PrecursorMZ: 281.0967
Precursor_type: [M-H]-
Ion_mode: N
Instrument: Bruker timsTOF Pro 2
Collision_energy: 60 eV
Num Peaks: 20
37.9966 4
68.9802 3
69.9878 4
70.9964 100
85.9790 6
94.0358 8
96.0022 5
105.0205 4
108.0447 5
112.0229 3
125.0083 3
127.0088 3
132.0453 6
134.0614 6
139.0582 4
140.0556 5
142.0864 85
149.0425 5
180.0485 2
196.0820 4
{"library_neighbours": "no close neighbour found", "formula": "C13H18N2O3S", "precursor_ion": "C13H17N2O3S-", "fragments": "142.0864 C7H12NO2-; 134.0614 C8H8NO-; 132.0453 C8H6NO-; 125.0083 C6H5OS-; 108.0447 C6H6NO-", "smiles": "Cc1nc(CC(=O)N2CCC(C(=O)O)CC2C)cs1"}
